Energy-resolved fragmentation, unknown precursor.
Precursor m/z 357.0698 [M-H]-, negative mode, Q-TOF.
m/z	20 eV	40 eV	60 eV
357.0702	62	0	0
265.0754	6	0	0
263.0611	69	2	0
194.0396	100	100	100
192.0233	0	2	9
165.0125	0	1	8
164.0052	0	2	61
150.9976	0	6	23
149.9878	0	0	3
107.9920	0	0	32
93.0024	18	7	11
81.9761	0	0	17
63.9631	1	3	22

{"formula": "C13H18N4O4S2", "smiles": "CCS(=O)(=O)N(C)CC(=O)N(C)Cc1nc2ccsc2c(=O)[nH]1"}
